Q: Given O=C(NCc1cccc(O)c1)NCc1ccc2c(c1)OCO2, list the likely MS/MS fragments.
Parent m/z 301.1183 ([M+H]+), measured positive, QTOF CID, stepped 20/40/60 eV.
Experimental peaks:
77.0385 (0.172) [C6H5+]  79.0543 (0.051) [C6H7+]  105.0339 (0.077) [C7H5O+]  135.0447 (1.000) [C8H7O2+]  155.0310 (0.392)  301.1183 (0.022) [C16H17N2O4+]
